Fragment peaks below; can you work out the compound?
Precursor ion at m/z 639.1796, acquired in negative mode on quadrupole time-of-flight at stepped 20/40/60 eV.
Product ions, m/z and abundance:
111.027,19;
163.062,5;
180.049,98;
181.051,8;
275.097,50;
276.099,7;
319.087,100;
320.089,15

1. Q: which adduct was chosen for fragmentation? [2M-H]-
2. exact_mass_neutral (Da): 320.0943
3. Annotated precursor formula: C28H31N8O6S2-
4. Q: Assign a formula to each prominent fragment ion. 319.087 C14H15N4O3S-; 275.097 C13H15N4OS-; 180.049 C9H10NOS-
5. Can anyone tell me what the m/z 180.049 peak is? C9H10NOS-
6. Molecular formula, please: C14H16N4O3S
7. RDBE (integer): 9
8. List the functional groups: carboxylic acid, amide, thiophene
9. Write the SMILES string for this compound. Cc1cc(C(=O)N2Cc3nnc(C)n3CC2C(=O)O)sc1C
10. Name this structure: 7-(4,5-dimethylthiophene-2-carbonyl)-3-methyl-5H,6H,7H,8H-[1,2,4]triazolo[4,3-a]pyrazine-6-carboxylic acid
